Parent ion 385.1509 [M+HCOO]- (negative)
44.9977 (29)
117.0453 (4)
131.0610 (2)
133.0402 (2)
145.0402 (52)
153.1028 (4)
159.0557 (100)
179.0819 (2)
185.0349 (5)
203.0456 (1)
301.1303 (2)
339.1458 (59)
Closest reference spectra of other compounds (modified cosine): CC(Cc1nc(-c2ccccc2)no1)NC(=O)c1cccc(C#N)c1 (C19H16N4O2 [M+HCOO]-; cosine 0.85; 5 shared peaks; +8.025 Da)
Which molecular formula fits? C18H20N4O3
Which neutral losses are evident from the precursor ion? CH2O2 (formic acid from the adduct) to 339.1458
Please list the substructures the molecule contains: amide; benzene ring; pyrrolidine
Identify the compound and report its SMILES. O=C(NC1CC1)C1CCCN1C(=O)Cn1c(=O)cnc2ccccc21
Instrument: Orbitrap ID-X
Collision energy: NCE 20%
